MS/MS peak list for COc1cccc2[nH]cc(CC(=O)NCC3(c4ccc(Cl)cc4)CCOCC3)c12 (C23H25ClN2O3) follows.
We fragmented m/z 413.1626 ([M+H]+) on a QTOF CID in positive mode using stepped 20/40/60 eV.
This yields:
413.163 [81] <C23H26ClN2O3+>; 226.100 [10] <C12H17ClNO+>; 191.062 [4] <C12H12Cl+>; 163.031 [6] <C10H8Cl+>; 160.076 [100] <C10H10NO+>; 132.081 [11] <C9H10N+>; 130.066 [32] <C9H8N+>; 125.016 [7] <C7H6Cl+>; 117.058 [4] <C8H7N+>; 103.055 [3] <C8H7+>
CCS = 195.7
